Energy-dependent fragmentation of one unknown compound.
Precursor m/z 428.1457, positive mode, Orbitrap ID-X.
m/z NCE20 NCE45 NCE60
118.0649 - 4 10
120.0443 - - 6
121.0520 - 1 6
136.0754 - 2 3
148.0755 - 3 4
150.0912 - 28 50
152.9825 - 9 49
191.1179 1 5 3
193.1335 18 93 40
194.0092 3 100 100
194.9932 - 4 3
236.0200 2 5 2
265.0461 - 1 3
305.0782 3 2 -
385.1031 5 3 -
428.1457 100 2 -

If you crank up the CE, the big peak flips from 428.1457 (C22H26N3O2S2+) to 194.0092 (C9H8NS2+).
Adduct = [M+H]+
Fragments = 194.0092 C9H8NS2+; 193.1335 C11H17N2O+; 150.0912 C9H12NO+
Formula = C22H25N3O2S2
Smiles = C1CN(c2ccccc2OC)CCN1C(=O)CCc1sc(C)nc1-c1cccs1
